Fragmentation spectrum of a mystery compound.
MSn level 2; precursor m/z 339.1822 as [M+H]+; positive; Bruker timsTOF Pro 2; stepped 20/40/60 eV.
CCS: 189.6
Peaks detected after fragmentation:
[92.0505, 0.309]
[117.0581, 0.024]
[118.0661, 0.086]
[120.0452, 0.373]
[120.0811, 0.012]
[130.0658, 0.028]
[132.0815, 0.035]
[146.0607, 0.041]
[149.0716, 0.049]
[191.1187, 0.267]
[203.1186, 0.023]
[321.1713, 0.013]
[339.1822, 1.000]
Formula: C19H22N4O2
Smiles: CCN1C(=O)CC(CNC(=O)c2cncc(C)c2)C1c1cccnc1
